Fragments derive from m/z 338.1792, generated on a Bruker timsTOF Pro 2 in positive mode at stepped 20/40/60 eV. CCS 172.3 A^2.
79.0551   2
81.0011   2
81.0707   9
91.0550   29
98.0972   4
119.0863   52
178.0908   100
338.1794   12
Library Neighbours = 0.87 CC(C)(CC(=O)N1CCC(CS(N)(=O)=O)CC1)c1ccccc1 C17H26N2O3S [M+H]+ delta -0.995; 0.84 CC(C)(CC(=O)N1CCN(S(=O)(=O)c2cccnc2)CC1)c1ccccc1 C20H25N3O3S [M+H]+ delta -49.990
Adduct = [M+H]+
Candidate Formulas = C8H23ClF3N9 (+0.7 ppm), C16H21F2N5O (+1.5 ppm), C18H27NO3S (+2.3 ppm), C10H24ClN9O2 (-6.6 ppm); 29 CHNOPSFCl formulas within 10 ppm
Formula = C18H27NO3S
Smiles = CC(C)(CC(=O)NC1CCCCC1S(C)(=O)=O)c1ccccc1
